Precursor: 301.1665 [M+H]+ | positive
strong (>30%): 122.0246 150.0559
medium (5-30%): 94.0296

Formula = C16H20N4O2
Fragments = 150.0559 C8H8NO2+; 122.0246 C6H4NO2+; 94.0296 C5H4NO+
Groups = amide, pyridine, piperidine, imidazole
Smiles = CCOc1ccc(C(=O)N2CCCC(n3ccnc3)C2)cn1
Instrument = Bruker timsTOF Pro 2
Collision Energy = 40 eV
Ccs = 177.0
